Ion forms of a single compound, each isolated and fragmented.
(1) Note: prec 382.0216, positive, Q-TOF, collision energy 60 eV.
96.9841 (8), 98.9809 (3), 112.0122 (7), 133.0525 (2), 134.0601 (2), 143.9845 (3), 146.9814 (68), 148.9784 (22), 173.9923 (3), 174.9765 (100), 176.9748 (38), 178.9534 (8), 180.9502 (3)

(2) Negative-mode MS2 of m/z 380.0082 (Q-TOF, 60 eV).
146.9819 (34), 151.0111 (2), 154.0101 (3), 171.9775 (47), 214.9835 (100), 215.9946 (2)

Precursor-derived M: 381.0143 from 382.0216 as [M+H]+; 381.0155 from 380.0082 as [M-H]-.
FORMULA: C16H10ClF2N3O2S
FRAGMENTS: from the [M-H]- precursor, 171.9775 C7HClF2N-, 146.9819 C6H2ClF2-
SMILES: COc1cccc(-c2nsc(NC(=O)c3cc(F)c(F)cc3Cl)n2)c1
